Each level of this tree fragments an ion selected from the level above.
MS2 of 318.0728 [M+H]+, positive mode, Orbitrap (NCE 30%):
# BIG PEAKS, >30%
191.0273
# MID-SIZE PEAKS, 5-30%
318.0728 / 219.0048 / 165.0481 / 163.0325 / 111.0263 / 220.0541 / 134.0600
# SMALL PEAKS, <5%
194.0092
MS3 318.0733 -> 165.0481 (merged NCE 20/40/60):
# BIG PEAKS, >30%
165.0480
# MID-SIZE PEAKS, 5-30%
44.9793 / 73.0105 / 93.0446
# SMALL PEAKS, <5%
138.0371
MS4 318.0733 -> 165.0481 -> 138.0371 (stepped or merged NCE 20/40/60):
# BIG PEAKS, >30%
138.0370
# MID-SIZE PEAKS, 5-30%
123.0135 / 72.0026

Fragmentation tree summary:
C15H16N3OS2+ -(C7H7NOS)-> C8H9N2S+ -(CHN)-> C7H8NS+
FORMULA	C15H15N3OS2
SMILES	Cc1nc(-n2cccc2)sc1C(=O)NCCc1ccsc1
